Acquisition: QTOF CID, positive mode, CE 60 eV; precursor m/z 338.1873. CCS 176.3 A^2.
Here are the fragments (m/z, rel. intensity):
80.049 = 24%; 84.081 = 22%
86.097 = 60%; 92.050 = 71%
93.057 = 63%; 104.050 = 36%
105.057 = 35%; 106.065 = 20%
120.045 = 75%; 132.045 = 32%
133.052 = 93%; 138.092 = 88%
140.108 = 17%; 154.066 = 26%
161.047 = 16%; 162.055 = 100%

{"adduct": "[M+H]+", "formula": "C20H23N3O2", "smiles": "C(=O)(C1CN(Cc2ccccn2)c2ccccc2O1)N1CCCCC1", "name": "2-(piperidine-1-carbonyl)-4-[(pyridin-2-yl)methyl]-3,4-dihydro-2H-1,4-benzoxazine"}
